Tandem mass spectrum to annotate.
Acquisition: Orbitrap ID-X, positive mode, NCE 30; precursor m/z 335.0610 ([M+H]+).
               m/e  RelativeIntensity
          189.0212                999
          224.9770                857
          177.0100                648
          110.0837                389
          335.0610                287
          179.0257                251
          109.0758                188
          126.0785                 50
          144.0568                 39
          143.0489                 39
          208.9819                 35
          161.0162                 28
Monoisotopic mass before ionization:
334.0543
What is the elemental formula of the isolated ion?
C16H16ClN2O2S+
Which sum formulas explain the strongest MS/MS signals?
224.9770 C10H6ClO2S+, 208.9819 C10H6ClOS+, 110.0837 C6H10N2+, 109.0758 C6H9N2+
Any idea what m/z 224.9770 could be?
C10H6ClO2S+
Interpret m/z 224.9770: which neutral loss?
C6H10N2
What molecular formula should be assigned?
C16H15ClN2O2S
Double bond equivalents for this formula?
10
Which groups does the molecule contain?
benzene ring; imidazole; aryl chloride
Enter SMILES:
CCc1nc(C)cn1S(=O)(=O)c1ccc(Cl)c2ccccc12
Compound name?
1-[(4-chloro-1-naphthyl)sulfonyl]-2-ethyl-4-methyl-1H-imidazole
